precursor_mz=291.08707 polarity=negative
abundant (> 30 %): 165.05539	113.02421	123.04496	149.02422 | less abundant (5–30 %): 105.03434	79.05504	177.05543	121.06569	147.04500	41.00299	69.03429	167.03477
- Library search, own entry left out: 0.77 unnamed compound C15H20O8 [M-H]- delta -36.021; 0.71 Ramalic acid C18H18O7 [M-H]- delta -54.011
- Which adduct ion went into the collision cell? [M-H]-
- Predicted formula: C15H16O6
- Proposed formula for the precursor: C15H15O6-
- npclassifier: Polyketides > Phloroglucinols
- Best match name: Peniphenone D
- What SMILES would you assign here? CC(=O)c1cc(C)c(O)c(CC2=C(O)C(C)OC2=O)c1O
- Which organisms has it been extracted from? Penicillium dipodomyicola
- Instrument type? Orbitrap ID-X
- CE: 60% (normalized)
